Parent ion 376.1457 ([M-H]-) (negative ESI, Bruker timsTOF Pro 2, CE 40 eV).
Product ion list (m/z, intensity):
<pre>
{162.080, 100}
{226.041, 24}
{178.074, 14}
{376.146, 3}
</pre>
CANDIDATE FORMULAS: C9H25ClFN9O2S (+1.4 ppm), C17H23N5O3S (+2.2 ppm), C13H22F2N7O2P (-2.9 ppm), C14H24F5N3OS (-8.1 ppm), C14H25Cl2N7O (+8.5 ppm); 93 CHNOPSFCl formulas within 10 ppm
FORMULA: C17H23N5O3S
SMILES: C1CC1N(Cc1nccn1C)S(=O)(=O)c1c[nH]c(C(=O)N2CCCC2)c1
